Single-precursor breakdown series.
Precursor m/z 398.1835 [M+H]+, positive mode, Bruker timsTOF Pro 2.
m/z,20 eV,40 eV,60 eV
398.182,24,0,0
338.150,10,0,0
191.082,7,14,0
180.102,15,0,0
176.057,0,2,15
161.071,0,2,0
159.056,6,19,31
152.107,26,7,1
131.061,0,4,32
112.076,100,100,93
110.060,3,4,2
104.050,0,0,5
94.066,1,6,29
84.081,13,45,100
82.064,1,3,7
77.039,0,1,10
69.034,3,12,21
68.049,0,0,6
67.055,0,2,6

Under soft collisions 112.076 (C6H10NO+) leads; under hard collisions 84.081 (C5H10N+) leads.
{"fragments": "180.102 C10H14NO2+; 152.107 C9H14NO+; 131.061 C8H7N2+; 112.076 C6H10NO+; 94.066 C6H8N+; 84.081 C5H10N+; 69.034 C4H5O+", "formula": "C20H23N5O4", "smiles": "n1nc(C(=O)OC)cn1-c1ccc(NC(=O)C2CCN(C(=O)C3CC3)CC2)cc1", "name": "methyl 1-[4-(1-cyclopropanecarbonylpiperidine-4-amido)phenyl]-1H-1,2,3-triazole-4-carboxylate"}
